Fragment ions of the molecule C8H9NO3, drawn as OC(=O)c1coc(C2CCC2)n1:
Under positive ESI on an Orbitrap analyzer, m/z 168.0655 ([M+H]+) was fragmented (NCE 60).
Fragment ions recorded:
m/z | rel. int.
41.0384 | 69
55.0540 | 999
65.0382 | 107
66.0335 | 66
67.0539 | 281
140.0338 | 59
